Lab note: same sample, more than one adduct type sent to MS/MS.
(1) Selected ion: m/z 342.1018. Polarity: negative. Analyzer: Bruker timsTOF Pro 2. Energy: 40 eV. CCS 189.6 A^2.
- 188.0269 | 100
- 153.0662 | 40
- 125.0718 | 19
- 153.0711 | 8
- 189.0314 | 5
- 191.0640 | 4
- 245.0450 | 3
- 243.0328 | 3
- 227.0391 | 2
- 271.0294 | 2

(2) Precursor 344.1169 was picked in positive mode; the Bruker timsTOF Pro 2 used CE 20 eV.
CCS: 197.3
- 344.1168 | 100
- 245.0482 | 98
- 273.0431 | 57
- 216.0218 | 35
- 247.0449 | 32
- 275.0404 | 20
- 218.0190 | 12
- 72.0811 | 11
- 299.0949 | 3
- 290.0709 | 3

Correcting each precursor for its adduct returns 343.1091 from 342.1018 as [M-H]-, 343.1096 from 344.1169 as [M+H]+.
Suggest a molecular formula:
C18H18ClN3O2
Annotate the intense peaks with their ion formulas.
from the [M-H]- precursor, 243.0328 C13H8ClN2O-, 188.0269 C11H7ClN-, 153.0662 C7H9N2O2-, 125.0718 C6H9N2O-
Top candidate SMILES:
C(=O)(NCC(=O)NCC1CC1)c1cncc(-c2ccc(Cl)cc2)c1
